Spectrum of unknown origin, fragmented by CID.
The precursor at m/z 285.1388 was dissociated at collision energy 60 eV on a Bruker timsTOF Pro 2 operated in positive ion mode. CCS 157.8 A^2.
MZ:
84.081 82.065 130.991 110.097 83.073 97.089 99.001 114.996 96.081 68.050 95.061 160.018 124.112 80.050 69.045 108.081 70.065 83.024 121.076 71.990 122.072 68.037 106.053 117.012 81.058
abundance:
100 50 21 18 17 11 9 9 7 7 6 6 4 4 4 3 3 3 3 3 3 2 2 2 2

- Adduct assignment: [M+H]+
- Which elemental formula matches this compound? C12H20N4O2S
- Proposed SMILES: O=S(=O)(c1ncc[nH]1)N1CCCC1CN1CCCC1
